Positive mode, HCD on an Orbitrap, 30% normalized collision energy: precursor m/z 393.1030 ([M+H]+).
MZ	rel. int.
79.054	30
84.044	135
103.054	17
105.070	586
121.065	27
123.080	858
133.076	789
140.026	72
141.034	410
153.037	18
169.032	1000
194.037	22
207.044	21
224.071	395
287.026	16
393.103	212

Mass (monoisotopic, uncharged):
392.0961
MolecularFormula:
C19H21ClN2O3S
For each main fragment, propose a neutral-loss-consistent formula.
169.032 C8H9O2S+; 141.034 C10H5O+; 140.026 C7H7ClN+; 105.070 C8H9+; 84.044 C4H6NO+; 79.054 C6H7+
Functional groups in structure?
lactam, sulfonamide, benzene ring, aryl chloride
SMILES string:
C(NS(=O)(=O)c1ccc(C)cc1C)C1CC(=O)N(c2ccc(Cl)cc2)C1
